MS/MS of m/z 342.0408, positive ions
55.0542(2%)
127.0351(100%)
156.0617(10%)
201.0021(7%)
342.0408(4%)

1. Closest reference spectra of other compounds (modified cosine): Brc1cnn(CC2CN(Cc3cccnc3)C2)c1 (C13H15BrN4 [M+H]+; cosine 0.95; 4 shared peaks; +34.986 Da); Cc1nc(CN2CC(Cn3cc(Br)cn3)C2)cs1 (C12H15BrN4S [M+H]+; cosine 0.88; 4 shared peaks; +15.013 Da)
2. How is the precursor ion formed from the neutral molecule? [M+H]+
3. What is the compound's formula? C14H14BrF2N3
4. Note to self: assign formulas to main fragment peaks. 201.0021 C7H10BrN2+; 156.0617 C8H8F2N+; 127.0351 C7H5F2+
5. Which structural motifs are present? tertiary amine; benzene ring; pyrazole; aryl fluoride; aryl bromide
6. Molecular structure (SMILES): n1(CC2CN(Cc3ccc(F)c(F)c3)C2)cc(Br)cn1
7. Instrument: Orbitrap ID-X
8. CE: 45% (normalized)
